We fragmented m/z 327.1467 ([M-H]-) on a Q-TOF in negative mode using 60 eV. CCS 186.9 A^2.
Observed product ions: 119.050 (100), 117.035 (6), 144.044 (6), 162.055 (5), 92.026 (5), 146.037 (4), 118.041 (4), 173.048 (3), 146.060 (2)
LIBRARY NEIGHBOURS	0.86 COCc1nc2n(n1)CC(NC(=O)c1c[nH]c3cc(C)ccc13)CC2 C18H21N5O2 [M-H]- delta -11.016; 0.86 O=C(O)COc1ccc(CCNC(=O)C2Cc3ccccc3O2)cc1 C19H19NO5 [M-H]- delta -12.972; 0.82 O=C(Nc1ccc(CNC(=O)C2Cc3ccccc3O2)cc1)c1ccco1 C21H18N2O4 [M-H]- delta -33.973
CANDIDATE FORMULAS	C17H20N4O3 (+1.3 ppm), C13H25FO8 (+1.9 ppm), C17H28O2S2 (+2.8 ppm), C12H21ClN8O (+3.9 ppm); 44 CHNOPSFCl formulas within 10 ppm
FORMULA	C17H20N4O3
PRECURSOR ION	C17H19N4O3-
FRAGMENTS	162.055 C9H8NO2-; 146.037 C7H4N3O-; 144.044 C9H6NO-; 119.050 C8H7O-; 118.041 C6H4N3-; 117.035 C8H5O-; 92.026 C4H2N3-
SMILES	CCOc1ccc(CC(CNC(=O)c2cnccn2)C(N)=O)cc1
